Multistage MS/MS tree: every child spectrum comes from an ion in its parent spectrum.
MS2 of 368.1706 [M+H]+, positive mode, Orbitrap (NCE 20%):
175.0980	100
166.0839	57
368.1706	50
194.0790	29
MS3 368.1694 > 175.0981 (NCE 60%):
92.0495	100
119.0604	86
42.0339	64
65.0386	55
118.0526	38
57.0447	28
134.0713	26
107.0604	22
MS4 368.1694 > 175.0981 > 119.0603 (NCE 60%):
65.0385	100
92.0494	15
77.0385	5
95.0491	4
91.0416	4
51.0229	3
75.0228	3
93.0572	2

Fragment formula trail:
C17H21F3N5O+ -(C8H10F3NO)-> C9H11N4+ -(C2H4N2)-> C7H7N2+
Formula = C17H20F3N5O
Smiles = Cn1cnc(-c2cccc(NC(=O)C3CCCN(CC(F)(F)F)C3)c2)n1
